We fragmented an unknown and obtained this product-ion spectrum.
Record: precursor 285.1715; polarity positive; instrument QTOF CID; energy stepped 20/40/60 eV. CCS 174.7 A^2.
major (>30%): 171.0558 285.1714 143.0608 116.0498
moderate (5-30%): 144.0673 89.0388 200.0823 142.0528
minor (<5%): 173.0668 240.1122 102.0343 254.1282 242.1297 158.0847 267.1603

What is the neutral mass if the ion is [M+H]+? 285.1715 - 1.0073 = 284.1642 Da.
Mass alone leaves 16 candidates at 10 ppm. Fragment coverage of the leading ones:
C8H22ClFN8 +0.8 ppm, 41%
C16H20N4O +1.8 ppm, 88%
C8H24N6O3S +4.1 ppm, 9%
C9H17FN10 +7.2 ppm, 30%
With C16H20N4O, the peak at m/z 267.1603 becomes C16H19N4+; with C8H22ClFN8 it stays unassigned.
Going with C16H20N4O here - most fragments fit it, +1.8 ppm off, RDBE 9.
Interpretation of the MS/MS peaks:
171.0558 C10H7N2O+, loss of C6H14N2
144.0673 C9H8N2+, loss of C7H13N2O
143.0608 C9H7N2+, loss of C7H14N2O
116.0498 C8H6N+, loss of C8H15N3O
89.0388 C7H5+, loss of C9H16N4O
Final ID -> c1cc(C(=O)N2CCC(CNC)C2)ccc1-n1ccnc1 | C16H20N4O
